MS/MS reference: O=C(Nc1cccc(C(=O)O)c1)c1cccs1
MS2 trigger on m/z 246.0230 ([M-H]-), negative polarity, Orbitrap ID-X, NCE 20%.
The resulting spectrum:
Tall (30-100%): 246.0222, 202.0323, 162.0190. Medium (5-30%): 92.0500, 82.9956. Short (0-5%): 126.9853, 126.0016, 118.0296.
